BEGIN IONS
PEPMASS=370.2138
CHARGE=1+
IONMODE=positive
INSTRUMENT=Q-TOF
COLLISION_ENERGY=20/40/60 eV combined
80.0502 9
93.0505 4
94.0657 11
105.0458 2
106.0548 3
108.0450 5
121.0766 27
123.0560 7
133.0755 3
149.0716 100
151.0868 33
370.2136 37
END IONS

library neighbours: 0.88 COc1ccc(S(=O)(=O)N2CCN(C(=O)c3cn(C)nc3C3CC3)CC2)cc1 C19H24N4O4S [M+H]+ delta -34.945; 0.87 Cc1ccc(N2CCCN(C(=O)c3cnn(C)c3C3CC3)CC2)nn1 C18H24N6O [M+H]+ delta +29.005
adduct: [M+H]+
neutral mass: 369.2052
formula: C21H27N3O3
fragments: 151.0868 C8H11N2O+; 149.0716 C8H9N2O+; 121.0766 C7H9N2+
smiles: CCOc1cc2c(cc1OCC)CN(C(=O)c1cn(C)nc1C1CC1)CC2
